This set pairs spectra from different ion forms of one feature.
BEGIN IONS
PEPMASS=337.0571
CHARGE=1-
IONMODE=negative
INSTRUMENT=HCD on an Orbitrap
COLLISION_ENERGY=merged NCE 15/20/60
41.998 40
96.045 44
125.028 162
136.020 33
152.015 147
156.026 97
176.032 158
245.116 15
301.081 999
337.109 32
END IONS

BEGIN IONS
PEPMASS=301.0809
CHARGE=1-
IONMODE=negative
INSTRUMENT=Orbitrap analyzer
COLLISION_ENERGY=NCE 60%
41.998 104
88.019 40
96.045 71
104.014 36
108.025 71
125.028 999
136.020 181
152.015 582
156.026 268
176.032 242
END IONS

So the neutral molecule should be 302.0877 from 337.0571 as [M+Cl]-; 302.0882 from 301.0809 as [M-H]-.
1. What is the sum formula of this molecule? C13H13F3N2O3
2. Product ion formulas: from the [M+Cl]- precursor, 301.081 C13H12F3N2O3-; 96.045 C5H6NO-; 41.998 CNO-
3. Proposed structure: O=C1CCCC(C(=O)Nc2ccc(OC(F)F)c(F)c2)N1
